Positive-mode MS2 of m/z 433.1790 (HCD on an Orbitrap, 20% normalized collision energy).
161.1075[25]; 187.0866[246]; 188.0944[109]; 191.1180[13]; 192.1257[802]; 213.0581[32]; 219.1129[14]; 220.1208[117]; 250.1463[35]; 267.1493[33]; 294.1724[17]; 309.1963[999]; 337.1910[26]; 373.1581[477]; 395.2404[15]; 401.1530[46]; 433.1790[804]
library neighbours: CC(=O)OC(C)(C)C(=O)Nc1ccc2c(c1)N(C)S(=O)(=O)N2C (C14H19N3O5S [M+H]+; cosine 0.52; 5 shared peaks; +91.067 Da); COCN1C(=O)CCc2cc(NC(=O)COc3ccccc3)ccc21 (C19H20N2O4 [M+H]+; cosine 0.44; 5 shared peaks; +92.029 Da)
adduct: [M+H]+
neutral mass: 432.1719
formula: C22H28N2O5S
fragments: 373.1581 C20H25N2O3S+; 220.1208 C12H16N2O2+; 192.1257 C11H16N2O+; 188.0944 C11H12N2O+; 187.0866 C11H11N2O+
smiles: CCCOc1ccc(S(=O)(=O)Nc2ccc3c(c2)N(C(=O)COC)CCC3)cc1C
